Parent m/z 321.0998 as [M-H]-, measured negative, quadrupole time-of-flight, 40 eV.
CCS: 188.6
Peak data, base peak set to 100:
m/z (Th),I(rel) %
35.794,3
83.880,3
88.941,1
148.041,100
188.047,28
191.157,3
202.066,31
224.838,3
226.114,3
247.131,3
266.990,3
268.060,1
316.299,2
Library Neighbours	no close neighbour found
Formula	C17H14N4O3
Smiles	n1cc(-c2ccc([N+](=O)[O-])cc2)cn1CC(=O)Nc1ccccc1
